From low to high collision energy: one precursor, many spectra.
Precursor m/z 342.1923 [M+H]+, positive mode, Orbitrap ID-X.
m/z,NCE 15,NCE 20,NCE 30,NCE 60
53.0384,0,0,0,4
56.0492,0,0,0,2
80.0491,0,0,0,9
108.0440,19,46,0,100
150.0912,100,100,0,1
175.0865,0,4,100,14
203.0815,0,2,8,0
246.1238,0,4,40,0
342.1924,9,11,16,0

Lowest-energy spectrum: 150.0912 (C9H12NO+) on top. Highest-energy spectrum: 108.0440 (C6H6NO+) on top.
{"formula": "C18H23N5O2", "name": "2-{4-[(6-PROPOXYPYRIDIN-3-YL)METHYL]PIPERAZINE-1-CARBONYL}PYRAZINE", "smiles": "CCCOc1ccc(CN2CCN(C(=O)c3cnccn3)CC2)cn1"}
